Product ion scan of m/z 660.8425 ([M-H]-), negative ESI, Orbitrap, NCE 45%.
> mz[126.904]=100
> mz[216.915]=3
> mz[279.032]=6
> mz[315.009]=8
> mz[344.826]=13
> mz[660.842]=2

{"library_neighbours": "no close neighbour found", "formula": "C22H14Cl2I2N2O2", "class": "Benzene and substituted derivatives / Diphenylacetonitriles", "groups": "amide; phenol; nitrile; benzene ring; aryl chloride", "smiles": "Cc1cc(C(C#N)c2ccc(Cl)cc2)c(Cl)cc1NC(=O)c1cc(I)cc(I)c1O", "name": "Closantel"}
